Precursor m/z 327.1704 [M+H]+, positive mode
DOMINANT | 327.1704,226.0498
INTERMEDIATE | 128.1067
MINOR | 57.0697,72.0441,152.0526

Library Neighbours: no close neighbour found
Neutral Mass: 326.1630
Candidate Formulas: C19H22N2O3 (+0.2 ppm), C12H22N8OS (-1.9 ppm), C16H23FN2O4 (-3.3 ppm), C14H31ClN2S2 (+4.3 ppm); 20 CHNOPSFCl formulas within 5 ppm
Formula: C19H22N2O3
Fragments: 226.0498 C13H8NO3+, 128.1067 C7H14NO+, 57.0697 C4H9+
Diagnostic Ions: 57.0697 = butyl cation
Smiles: CCCCN(CC)C(=O)c1cc2c(=O)oc3ccccc3c2n1C
Name: N-BUTYL-N-ETHYL-1-METHYL-4-OXO-1H,4H-CHROMENO[4,3-B]PYRROLE-2-CARBOXAMIDE
Instrument: Orbitrap ID-X
Collision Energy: NCE 20
